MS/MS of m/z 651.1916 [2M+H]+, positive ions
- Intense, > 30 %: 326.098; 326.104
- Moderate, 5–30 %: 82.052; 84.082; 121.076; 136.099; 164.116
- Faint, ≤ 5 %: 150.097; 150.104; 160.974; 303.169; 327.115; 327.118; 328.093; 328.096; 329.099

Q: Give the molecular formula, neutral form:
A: C14H19N3O2S2
Q: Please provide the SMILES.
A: Cc1ccc(S(=O)(=O)N(C)CC2CCc3nccn3C2)s1
Q: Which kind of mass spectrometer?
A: Bruker timsTOF Pro 2
Q: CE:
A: 60 eV
Q: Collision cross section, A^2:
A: 240.9
